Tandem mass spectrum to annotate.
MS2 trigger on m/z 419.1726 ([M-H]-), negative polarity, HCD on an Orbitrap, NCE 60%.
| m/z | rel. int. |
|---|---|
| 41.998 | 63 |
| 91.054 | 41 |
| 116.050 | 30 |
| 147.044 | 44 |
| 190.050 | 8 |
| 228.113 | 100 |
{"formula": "C23H24N4O4", "smiles": "O=C(O)C(Cc1ccccc1)NC(=O)N1CCN(C(=O)c2c[nH]c3ccccc23)CC1"}
